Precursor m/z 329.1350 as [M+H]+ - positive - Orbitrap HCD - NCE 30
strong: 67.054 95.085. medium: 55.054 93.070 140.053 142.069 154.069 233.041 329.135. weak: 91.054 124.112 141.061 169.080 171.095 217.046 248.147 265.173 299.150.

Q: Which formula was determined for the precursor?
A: C15H25N2O2S2+
Q: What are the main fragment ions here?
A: 233.041 C8H13N2O2S2+, 154.069 C8H12NS+, 142.069 C7H12NS+, 140.053 C7H10NS+, 95.085 C7H11+, 93.070 C7H9+, 67.054 C5H7+, 55.054 C4H7+
Q: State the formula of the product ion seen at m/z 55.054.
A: C4H7+
Q: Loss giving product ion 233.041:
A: C7H12
Q: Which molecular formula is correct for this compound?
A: C15H24N2O2S2
Q: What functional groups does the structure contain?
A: sulfonamide; thiazole
Q: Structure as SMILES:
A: CC(C)c1nc(CCNS(=O)(=O)CC2CC3(CC3)C2)cs1
Q: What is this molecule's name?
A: N-{2-[2-(propan-2-yl)-1,3-thiazol-4-yl]ethyl}-1-{spiro[2.3]hexan-5-yl}methanesulfonamide
